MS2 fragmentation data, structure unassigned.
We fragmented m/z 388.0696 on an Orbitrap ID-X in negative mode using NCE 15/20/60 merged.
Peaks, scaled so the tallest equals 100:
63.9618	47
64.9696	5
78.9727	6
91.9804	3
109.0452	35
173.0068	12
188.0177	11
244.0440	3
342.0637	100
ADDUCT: [M+HCOO]-
FORMULA: C15H18FNO3S2
SMILES: CC(O)(CNS(=O)(=O)Cc1cccc(F)c1)Cc1ccsc1
